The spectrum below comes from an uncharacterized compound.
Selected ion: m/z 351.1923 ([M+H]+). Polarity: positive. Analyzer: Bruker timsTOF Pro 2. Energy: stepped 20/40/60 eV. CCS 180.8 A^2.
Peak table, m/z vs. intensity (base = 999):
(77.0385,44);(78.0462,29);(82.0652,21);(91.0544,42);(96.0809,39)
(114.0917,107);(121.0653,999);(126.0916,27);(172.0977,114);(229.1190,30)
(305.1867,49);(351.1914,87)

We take [M+H]+, so the intact neutral weighs 351.1923 - 1.0073 = 350.1850 Da.
How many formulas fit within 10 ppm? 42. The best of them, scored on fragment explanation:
C11H26N8O3S +0.5 ppm, 98%
C18H26N2O5 +2.4 ppm, 98%
C13H24F2N6O3 -7.9 ppm, 98%
Equal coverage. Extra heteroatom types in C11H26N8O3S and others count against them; C18H26N2O5 stands (+2.4 ppm, RDBE 7).
Here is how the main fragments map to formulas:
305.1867 C17H25N2O3+, loss of formic acid (or H2O + CO) (CH2O2)
172.0977 C8H14NO3+, loss of C10H13NO2
121.0653 C8H9O+, loss of C10H18N2O4; methoxybenzyl
114.0917 C6H12NO+, loss of C12H15NO4
96.0809 C6H10N+, loss of C12H17NO5
91.0544 C7H7+, loss of C11H20N2O5; benzyl/tropylium
77.0385 C6H5+, loss of C12H22N2O5; phenyl
Which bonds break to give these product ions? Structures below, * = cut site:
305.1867 *C1(COC)CCCN1CC(=O)N(C)Cc1ccc(OC)cc1
172.0977 *CN1CCCC1(COC)C(=O)O
121.0653 *Cc1ccc(OC)cc1
114.0917 *N1CCCC1(*)COC
The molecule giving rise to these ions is COCC1(C(=O)O)CCCN1CC(=O)N(C)Cc1ccc(OC)cc1 (C18H26N2O5).
